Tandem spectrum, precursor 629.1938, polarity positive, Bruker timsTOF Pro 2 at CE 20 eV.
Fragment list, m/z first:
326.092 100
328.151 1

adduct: [2M+Na]+
neutral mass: 303.1019
formula: C15H14FN3O3
